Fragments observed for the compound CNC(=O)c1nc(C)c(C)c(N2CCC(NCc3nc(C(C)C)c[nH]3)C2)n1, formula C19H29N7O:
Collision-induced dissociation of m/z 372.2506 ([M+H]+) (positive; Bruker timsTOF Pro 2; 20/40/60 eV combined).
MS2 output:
108.069 (2), 123.093 (6), 163.099 (17), 174.104 (3), 175.100 (3), 191.130 (6), 205.109 (4), 222.135 (2), 232.157 (4), 233.141 (7), 250.167 (100), 372.252 (7)
